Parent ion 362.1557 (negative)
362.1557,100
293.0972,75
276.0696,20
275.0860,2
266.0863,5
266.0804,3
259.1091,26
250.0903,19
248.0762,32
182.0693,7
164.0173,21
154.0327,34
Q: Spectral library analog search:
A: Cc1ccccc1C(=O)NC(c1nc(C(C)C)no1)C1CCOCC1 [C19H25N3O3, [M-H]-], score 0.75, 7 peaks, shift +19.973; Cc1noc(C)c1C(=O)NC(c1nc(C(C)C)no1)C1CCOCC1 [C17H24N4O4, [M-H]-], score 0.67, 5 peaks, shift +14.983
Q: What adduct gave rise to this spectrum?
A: [M-H]-
Q: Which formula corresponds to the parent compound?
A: C18H25N3O3S
Q: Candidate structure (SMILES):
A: Cc1cc(C(=O)NC(c2nc(C(C)C)no2)C2CCOCC2)c(C)s1
Q: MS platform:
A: Bruker timsTOF Pro 2
Q: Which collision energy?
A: 20 eV
Q: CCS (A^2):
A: 197.0
